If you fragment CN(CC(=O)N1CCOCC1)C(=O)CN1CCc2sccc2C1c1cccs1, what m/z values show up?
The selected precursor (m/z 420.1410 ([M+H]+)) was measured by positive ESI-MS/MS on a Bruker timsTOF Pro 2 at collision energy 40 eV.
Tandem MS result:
#m/z,INTENSITY,Ion
85.0762,22,C4H9N2+
88.0760,20,C4H10NO+
97.0109,53,C5H5S+
100.0757,49,C5H10NO+
113.0712,860,C5H9N2O+
141.0662,999,C6H9N2O2+
159.1128,56,C7H15N2O2+
171.0269,71,
171.1133,62,C8H15N2O2+
172.0334,39,
199.1079,28,C9H15N2O3+
205.0139,83,C11H9S2+
221.0742,44,C11H13N2OS+
228.1349,23,C10H18N3O3+
234.0413,84,C12H12NS2+
CCS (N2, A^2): 197.4
